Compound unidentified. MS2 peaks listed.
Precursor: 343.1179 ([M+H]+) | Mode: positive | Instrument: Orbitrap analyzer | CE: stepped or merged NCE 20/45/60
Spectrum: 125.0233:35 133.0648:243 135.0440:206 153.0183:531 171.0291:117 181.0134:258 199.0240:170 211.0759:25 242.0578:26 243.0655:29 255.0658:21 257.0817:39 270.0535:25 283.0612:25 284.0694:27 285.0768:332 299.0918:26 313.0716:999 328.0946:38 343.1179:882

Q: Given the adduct [M+H]+, what is the neutral mass? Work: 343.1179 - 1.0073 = 342.1106 Da.
Accurate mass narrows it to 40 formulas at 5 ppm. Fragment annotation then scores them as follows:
C19H18O6 +0.8 ppm, 100%
C12H18N6O4S -1.2 ppm, 100%
C17H20F2O3S +1.5 ppm, 99%
Result: C19H18O6 (+0.8 ppm, RDBE 11). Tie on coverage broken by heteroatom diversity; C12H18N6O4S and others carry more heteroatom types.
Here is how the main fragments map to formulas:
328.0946 C18H16O6+, loss of a methyl radical (CH3)
313.0716 C17H13O6+, loss of C2H6
285.0768 C16H13O5+, loss of C3H6O
153.0183 C7H5O4+, loss of C12H14O2; flavonoid A-ring RDA ion (1,3A+)
The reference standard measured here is 6-Demethoxytangeretin, C19H18O6, COc1ccc(-c2cc(=O)c3c(OC)cc(OC)c(OC)c3o2)cc1.
Biosynthesis-based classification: Shikimates and Phenylpropanoids > Flavonoids > Flavones
Q: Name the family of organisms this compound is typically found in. Rutaceae
